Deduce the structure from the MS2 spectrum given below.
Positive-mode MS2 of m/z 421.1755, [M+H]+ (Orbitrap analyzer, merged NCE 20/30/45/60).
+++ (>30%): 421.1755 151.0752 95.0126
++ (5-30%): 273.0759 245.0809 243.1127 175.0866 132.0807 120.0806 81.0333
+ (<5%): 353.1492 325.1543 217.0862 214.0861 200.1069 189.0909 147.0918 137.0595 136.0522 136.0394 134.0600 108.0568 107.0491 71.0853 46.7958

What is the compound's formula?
C24H24N2O5
Assigned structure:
COc1ccc(CC(=O)Nc2ccc3c(c2)CN(C(=O)c2ccco2)CC3)cc1OC
